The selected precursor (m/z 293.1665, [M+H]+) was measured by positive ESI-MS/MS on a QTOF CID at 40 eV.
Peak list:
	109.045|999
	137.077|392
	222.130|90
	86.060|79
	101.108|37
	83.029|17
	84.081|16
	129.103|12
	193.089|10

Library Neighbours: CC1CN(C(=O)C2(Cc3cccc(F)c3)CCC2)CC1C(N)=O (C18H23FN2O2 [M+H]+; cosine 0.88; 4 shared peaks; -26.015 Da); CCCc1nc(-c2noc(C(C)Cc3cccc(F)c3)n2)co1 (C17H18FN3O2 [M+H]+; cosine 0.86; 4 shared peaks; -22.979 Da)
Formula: C16H21FN2O2
Precursor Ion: C16H22FN2O2+
Fragments: 222.130 C13H17FNO+, 137.077 C9H10F+, 109.045 C7H6F+, 101.108 C5H13N2+, 86.060 C4H8NO+
Smiles: CCC(C(=O)N1CCCNC(=O)C1C)c1ccc(F)cc1
